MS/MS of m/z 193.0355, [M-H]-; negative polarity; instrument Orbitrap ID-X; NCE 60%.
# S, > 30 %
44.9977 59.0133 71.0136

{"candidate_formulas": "C6H10O7 (+0.6 ppm), C7H9ClF2N2 (+2.8 ppm), C7H14O2S2 (-3.8 ppm)", "formula": "C6H10O7", "fragments": "71.0136 C3H3O2-; 59.0133 C2H3O2-; 44.9977 CHO2-", "class": "Carbohydrates and carbohydrate conjugates", "groups": "carboxylic acid, aldehyde, alcohol", "smiles": "O=CC(O)C(O)C(O)C(O)C(=O)O", "name": "(2S,3S,4S,5S)-2,3,4,5-tetrahydroxy-6-oxohexanoic acid", "reported_from": "Homo sapiens"}
